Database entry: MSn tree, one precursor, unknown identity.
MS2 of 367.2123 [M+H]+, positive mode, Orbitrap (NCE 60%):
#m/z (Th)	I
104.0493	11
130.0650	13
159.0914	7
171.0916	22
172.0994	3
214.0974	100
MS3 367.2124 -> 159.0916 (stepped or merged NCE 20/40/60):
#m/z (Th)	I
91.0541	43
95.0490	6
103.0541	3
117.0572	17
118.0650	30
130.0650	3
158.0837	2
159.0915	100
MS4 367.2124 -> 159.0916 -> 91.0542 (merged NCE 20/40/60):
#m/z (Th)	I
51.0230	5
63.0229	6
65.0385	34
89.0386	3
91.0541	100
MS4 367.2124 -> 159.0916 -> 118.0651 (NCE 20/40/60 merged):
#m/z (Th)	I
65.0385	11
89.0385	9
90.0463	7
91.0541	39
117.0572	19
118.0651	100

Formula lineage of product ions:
C21H27N4O2+ -(C11H16N2O2)-> C10H11N2+ -(C3H4N2)-> C7H7+
C21H27N4O2+ -(C11H16N2O2)-> C10H11N2+ -(C2H3N)-> C8H8N+
formula	C21H26N4O2
smiles	c1ccc(-n2c(CNC(=O)N3CC4CC5CC4C3C5OC)cnc2C)cc1
